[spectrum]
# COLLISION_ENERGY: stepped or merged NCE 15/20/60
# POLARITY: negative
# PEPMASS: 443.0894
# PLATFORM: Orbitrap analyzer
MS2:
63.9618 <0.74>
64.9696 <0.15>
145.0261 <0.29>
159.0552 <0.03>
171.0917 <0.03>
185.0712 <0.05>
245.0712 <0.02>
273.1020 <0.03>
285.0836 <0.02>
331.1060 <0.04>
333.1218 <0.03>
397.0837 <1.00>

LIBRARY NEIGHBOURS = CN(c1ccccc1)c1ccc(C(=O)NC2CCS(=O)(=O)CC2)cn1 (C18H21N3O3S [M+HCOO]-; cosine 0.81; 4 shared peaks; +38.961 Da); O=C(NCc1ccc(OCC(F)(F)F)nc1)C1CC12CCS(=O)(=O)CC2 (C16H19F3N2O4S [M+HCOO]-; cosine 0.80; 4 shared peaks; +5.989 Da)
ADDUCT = [M+HCOO]-
CANDIDATE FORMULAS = C18H17F3N2O3S (0.0 ppm), C17H28Cl2O2S2 (+1.1 ppm), C13H12F2N8O5 (+3.3 ppm), C11H24ClFN2O8S (-3.5 ppm), C26H19ClS (+4.0 ppm); 109 CHNOPSFCl formulas within 5 ppm
FORMULA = C18H17F3N2O3S
NEUTRAL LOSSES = CH2O2 (formic acid from the adduct) to 397.0837
SMILES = O=C(Nc1ccc(N2CCCCS2(=O)=O)cc1)c1ccccc1C(F)(F)F
